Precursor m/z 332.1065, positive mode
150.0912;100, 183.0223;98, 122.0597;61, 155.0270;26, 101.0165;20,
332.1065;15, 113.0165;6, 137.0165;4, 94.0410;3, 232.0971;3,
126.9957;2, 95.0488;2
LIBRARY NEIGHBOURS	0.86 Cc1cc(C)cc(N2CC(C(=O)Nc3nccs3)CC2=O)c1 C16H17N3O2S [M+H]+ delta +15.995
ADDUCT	[M+H]+
NEUTRAL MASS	331.0991
FORMULA	C16H17N3O3S
SMILES	CCOc1ccc(N2CC(C(=O)Nc3nccs3)CC2=O)cc1
INSTRUMENT	Orbitrap ID-X
COLLISION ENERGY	merged NCE 15/20/60
